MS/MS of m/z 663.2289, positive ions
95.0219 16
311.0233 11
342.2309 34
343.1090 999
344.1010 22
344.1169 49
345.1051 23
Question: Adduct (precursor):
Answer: [2M+Na]+
Question: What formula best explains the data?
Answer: C16H20N2O3S
Question: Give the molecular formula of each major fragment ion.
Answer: 343.1090 C16H20N2NaO3S+
Question: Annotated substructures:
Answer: methoxy; sulfonamide; benzene ring; pyridine
Question: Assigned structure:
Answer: N(CCc1ccccn1)S(=O)(=O)c1ccc(OC)c(C)c1C
Question: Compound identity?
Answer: 4-methoxy-2,3-dimethyl-N-[2-(pyridin-2-yl)ethyl]benzene-1-sulfonamide
Question: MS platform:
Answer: Bruker timsTOF Pro 2
Question: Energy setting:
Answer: stepped 20/40/60 eV
Question: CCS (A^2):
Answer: 261.1
